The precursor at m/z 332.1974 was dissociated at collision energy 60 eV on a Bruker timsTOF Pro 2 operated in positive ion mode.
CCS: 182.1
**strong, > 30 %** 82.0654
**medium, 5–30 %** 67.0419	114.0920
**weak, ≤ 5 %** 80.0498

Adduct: [M+H]+
Formula: C18H25N3O3
Groups: amide, methoxy, tertiary amine, nitrile, benzene ring, pyrrolidine
Smiles: COCCN(Cc1ccc(C#N)cc1)C(=O)C1CC(OC)CN1C
Name: (2S,4S)-N-[(4-cyanophenyl)methyl]-4-methoxy-N-(2-methoxyethyl)-1-methylpyrrolidine-2-carboxamide
